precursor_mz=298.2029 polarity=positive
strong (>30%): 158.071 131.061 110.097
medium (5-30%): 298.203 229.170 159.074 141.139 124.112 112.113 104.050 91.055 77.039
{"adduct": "[M+H]+", "formula": "C17H23N5", "fragments": "229.170 C15H21N2+, 158.071 C9H8N3+, 141.139 C8H17N2+, 112.113 C7H14N+, 110.097 C7H12N+, 104.050 C7H6N+, 91.055 C7H7+, 77.039 C6H5+", "rdbe": "9", "smiles": "c1ccc(C(NCC2CCN(C3CC3)C2)c2nnc[nH]2)cc1", "instrument": "Bruker timsTOF Pro 2", "collision_energy": "stepped 20/40/60 eV", "ccs": "169.0"}
